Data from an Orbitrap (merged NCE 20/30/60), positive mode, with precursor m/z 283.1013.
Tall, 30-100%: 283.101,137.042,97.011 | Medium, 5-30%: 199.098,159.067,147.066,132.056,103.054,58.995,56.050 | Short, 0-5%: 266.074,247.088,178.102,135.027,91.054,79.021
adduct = [M+H-H2O]+
formula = C15H16N4OS
groups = alcohol; pyridine; thiophene; pyrimidine
smiles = CC(O)(CNc1ncnc2cnccc12)Cc1ccsc1
